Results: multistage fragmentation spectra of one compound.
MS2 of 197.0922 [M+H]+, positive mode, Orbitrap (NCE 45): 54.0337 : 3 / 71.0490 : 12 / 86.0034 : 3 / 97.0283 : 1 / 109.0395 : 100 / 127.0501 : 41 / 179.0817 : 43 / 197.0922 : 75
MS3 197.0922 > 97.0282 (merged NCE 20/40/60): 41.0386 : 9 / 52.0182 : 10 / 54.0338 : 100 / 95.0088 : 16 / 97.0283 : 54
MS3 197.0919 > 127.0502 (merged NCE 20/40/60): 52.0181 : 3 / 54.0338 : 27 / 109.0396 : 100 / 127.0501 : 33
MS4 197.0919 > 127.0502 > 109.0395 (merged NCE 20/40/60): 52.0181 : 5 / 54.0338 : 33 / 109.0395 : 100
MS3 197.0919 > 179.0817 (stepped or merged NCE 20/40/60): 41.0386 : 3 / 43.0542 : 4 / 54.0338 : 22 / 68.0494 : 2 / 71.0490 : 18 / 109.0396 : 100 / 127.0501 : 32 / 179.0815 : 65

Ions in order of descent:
C9H13N2O3+ -(C4H6O)-> C5H7N2O2+ -(H2O)-> C5H5N2O+
C9H13N2O3+ -(H2O)-> C9H11N2O2+
Question: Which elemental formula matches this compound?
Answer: C9H12N2O3
Question: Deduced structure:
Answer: c1(C2CCCO2)cc(C(=O)O)nn1C
